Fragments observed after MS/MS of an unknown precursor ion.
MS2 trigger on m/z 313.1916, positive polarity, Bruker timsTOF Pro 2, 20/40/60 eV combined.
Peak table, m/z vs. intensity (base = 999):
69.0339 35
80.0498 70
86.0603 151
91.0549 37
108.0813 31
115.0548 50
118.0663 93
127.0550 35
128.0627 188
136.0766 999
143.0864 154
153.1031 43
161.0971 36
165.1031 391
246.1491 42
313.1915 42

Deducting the [M+H]+ adduct from the precursor gives 313.1916 - 1.0073 = 312.1843 Da.
Within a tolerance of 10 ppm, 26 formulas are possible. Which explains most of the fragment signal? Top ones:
C19H24N2O2 +1.7 ppm, 94%
C16H25FN2O3 -1.9 ppm, 76%
C12H21FN8O +6.7 ppm, 95%
Candidate C19H24N2O2 preferred (+1.7 ppm, RDBE 9); candidates such as C12H21FN8O achieve the same coverage only with more heteroatom kinds.
Subformula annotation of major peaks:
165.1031 C9H13N2O+, loss of C10H12O
143.0864 C11H11+, loss of C8H14N2O2
136.0766 C8H10NO+, loss of C11H15NO
128.0627 C10H8+, loss of C9H17N2O2
118.0663 C8H8N+, loss of C11H17NO2
86.0603 C4H8NO+, loss of C15H17NO
80.0498 C5H6N+, loss of C14H19NO2
Annotation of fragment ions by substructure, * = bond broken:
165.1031 *CNC(=O)CCCn1cccc1
136.0766 *C(=O)CCCn1cccc1
80.0498 *Cn1cccc1
Formula C19H24N2O2 - structure O=C(CCCn1cccc1)NCC1CCOC1c1ccccc1.
